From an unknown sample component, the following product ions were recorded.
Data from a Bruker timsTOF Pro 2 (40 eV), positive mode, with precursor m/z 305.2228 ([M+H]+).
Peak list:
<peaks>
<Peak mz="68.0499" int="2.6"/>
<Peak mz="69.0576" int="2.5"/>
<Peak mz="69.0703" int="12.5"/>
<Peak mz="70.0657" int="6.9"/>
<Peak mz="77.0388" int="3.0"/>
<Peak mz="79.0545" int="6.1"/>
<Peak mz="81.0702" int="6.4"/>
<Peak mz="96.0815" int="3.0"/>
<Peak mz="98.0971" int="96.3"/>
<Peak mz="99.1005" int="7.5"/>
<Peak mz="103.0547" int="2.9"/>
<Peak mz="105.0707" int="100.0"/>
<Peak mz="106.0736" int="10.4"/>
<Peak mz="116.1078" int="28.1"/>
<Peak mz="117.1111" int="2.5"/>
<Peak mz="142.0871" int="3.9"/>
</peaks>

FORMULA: C18H28N2O2
SMILES: CCC(Cc1ccc(C)cc1)NC(=O)N1CCC(C(C)O)C1
